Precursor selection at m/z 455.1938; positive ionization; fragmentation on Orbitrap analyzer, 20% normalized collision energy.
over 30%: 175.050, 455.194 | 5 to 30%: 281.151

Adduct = [M+H]+
Candidate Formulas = C24H22N8O2 (-0.1 ppm), C18H29F3N4O4S (+0.8 ppm), C12H33F2N8O2PS2 (-1.8 ppm), C22H34Cl2F2O3 (+2.7 ppm), C23H26F4N2O3 (-3.2 ppm); 112 CHNOPSFCl formulas within 5 ppm
Formula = C24H22N8O2
Fragments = 281.151 C15H17N6+; 175.050 C9H7N2O2+
Smiles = Cn1c(=O)[nH]c2ccc(C(=O)NCCC3CN(c4ncnc5[nH]ncc45)c4ccccc43)cc21
